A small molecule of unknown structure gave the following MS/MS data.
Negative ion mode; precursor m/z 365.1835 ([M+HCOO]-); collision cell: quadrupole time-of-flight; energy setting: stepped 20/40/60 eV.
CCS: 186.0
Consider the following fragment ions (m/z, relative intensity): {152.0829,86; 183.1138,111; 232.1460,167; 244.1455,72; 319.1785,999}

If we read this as [M+HCOO]-, the neutral should be 365.1835 - 44.9982 = 320.1853 Da.
Accurate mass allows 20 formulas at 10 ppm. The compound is C16H24N4O3 (+1.4 ppm, 7 rings plus double bonds).
Proposed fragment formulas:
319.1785 C16H23N4O3-, loss of formic acid from the adduct (CH2O2)
244.1455 C14H18N3O-, loss of C3H7NO4
232.1460 C13H18N3O-, loss of C4H7NO4
183.1138 C9H15N2O2-, loss of C8H10N2O3
152.0829 C7H10N3O-, loss of C10H15NO4
Which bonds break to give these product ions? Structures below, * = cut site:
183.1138 *N1CC2COCCC2(C(=O)NC)C1
152.0829 *N(*)C(=O)CCc1ccnn1C
Solution: (3aR,7aR)-N-methyl-2-[3-(1-methyl-1H-pyrazol-5-yl)propanoyl]-octahydropyrano[3,4-c]pyrrole-7a-carboxamide (C16H24N4O3), SMILES CNC(=O)C12CCOCC1CN(C(=O)CCc1ccnn1C)C2.
